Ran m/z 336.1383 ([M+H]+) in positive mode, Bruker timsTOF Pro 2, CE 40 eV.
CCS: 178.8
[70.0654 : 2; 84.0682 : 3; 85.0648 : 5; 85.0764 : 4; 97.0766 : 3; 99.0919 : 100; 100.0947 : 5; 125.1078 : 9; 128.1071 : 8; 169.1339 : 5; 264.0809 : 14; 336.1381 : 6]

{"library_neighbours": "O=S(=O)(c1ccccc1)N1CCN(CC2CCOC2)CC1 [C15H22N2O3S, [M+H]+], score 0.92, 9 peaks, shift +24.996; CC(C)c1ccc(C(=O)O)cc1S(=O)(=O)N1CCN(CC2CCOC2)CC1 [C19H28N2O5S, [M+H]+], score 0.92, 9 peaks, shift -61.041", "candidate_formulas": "C16H21N3O3S (+2.0 ppm), C13H19F2N3O5 (+5.2 ppm), C14H20F3N3OS (+9.3 ppm); 59 CHNOPSFCl formulas within 10 ppm", "formula": "C16H21N3O3S", "groups": "tertiary amine; nitrile; sulfonamide; benzene ring; piperazine", "name": "2-({4-[(oxolan-2-yl)methyl]piperazin-1-yl}sulfonyl)benzonitrile", "smiles": "N#Cc1ccccc1S(=O)(=O)N1CCN(CC2CCCO2)CC1"}
